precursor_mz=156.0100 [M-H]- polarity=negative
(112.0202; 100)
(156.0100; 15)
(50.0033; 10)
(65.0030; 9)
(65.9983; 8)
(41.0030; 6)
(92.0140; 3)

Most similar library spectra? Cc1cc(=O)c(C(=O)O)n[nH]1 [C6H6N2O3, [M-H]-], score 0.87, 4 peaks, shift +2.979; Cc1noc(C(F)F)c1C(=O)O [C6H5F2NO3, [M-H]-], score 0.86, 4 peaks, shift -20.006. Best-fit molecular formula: C6H4FNO3. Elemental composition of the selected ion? C6H3FNO3-. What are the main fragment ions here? 112.0202 C5H3FNO-; 92.0140 C5H2NO-. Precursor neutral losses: CO2 (carbon dioxide) to 112.0202. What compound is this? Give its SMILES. OC(=O)c1c[nH]cc(F)c1=O. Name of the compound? 5-fluoro-4-hydroxypyridine-3-carboxylic acid. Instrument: Orbitrap ID-X, MSn scans merged into one pseudo-MS2. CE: merged NCE 20/30/40/60.
